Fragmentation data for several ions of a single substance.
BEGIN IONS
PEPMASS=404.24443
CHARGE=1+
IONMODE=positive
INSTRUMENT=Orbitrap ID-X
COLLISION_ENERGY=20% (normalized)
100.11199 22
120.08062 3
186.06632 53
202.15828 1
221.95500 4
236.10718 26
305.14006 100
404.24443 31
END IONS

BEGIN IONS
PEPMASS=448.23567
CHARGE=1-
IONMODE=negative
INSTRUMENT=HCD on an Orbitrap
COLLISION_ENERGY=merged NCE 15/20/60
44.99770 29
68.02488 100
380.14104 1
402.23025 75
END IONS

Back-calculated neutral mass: 403.2372 from 404.24443 as [M+H]+; 403.2375 from 448.23567 as [M+HCOO]-.
Formula: C24H29N5O
Fragments: from the [M+HCOO]- precursor, 402.23025 C24H28N5O-, 68.02488 C2H2N3-
Smiles: CC1CCN(C(CNC(=O)c2ccccc2Cn2cncn2)c2ccccc2)CC1
